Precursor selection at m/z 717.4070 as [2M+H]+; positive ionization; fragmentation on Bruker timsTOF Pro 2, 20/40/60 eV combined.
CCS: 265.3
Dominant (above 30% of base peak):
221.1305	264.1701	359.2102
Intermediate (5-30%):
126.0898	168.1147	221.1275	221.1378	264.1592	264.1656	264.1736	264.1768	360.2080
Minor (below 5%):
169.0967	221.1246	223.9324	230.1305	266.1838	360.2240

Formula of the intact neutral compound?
C19H26N4O3
Which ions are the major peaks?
264.1701 C14H22N3O2+; 221.1275 C12H17N2O2+; 126.0898 C7H12NO+
Putative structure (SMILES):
COC1CC(COc2cccnc2)N(Cc2nc(C3CCCC3)no2)C1
What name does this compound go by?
3-{[(2S,4R)-1-[(3-cyclopentyl-1,2,4-oxadiazol-5-yl)methyl]-4-methoxypyrrolidin-2-yl]methoxy}pyridine
